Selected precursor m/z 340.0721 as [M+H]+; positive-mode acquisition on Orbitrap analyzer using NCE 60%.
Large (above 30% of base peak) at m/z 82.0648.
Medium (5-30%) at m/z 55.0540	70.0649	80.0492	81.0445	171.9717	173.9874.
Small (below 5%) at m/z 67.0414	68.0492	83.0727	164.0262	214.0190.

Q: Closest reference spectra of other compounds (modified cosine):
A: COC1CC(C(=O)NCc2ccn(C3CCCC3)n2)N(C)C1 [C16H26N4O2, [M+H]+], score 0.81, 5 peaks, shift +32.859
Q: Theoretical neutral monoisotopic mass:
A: 339.0654
Q: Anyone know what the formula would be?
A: C14H15Cl2N5O
Q: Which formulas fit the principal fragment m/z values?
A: 173.9874 C7H6Cl2N+, 171.9717 C7H4Cl2N+, 82.0648 C5H8N+, 81.0445 C4H5N2+, 55.0540 C4H7+
Q: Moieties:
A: amide, tertiary amine, benzene ring, pyrrolidine, aryl chloride
Q: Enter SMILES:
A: O=C(CN1CCC(n2ccnn2)C1)Nc1ccc(Cl)cc1Cl
